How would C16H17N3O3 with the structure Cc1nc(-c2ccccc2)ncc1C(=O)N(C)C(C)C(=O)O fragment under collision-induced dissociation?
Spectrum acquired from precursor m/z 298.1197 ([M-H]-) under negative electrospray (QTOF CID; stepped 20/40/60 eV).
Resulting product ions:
pic 254.1295 / 999 "C15H16N3O-"
pic 169.0769 / 674 "C11H9N2-"
pic 298.1193 / 191 "C16H16N3O3-"
pic 226.1349 / 83 "C14H16N3-"
pic 252.1137 / 76 "C15H14N3O-"
pic 237.0902 / 57
pic 110.0605 / 42
pic 223.0755 / 25
pic 197.1087 / 24
pic 197.0720 / 23 "C12H9N2O-"
pic 195.0923 / 22
pic 238.0982 / 20 "C14H12N3O-"
